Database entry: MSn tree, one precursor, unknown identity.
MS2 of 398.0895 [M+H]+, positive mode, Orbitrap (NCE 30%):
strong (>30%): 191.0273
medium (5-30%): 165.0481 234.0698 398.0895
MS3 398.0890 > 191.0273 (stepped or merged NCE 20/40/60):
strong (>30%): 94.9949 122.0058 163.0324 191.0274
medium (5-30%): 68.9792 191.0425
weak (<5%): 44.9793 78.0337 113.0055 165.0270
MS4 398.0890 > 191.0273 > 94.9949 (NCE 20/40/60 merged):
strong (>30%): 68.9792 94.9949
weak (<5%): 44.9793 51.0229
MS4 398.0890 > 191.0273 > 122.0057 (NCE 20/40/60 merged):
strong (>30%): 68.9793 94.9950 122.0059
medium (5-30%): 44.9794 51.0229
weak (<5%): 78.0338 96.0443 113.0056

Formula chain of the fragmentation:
C16H15F3N5O2S+ -(C7H8F3N3O)-> C9H7N2OS+
formula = C16H14F3N5O2S
smiles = Cn1nc(-c2cccs2)cc1C(=O)NCCn1nc(C(F)(F)F)ccc1=O
